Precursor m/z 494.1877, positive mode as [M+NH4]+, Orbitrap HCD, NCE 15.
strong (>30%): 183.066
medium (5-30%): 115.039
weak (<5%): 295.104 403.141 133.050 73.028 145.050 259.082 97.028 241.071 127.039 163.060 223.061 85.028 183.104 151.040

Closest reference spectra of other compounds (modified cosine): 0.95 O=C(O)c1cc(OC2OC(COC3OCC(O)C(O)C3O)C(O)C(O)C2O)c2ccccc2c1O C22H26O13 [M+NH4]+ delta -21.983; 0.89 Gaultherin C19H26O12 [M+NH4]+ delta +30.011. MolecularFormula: C20H28O13. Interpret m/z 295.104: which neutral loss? C9H13NO4. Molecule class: Organic oxygen compounds > Organooxygen compounds > Carbohydrates and carbohydrate conjugates. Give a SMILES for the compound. COC(=O)c1ccc(OC)cc1OC1OC(COC2OCC(O)C(O)C2O)C(O)C(O)C1O. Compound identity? Primeverin.
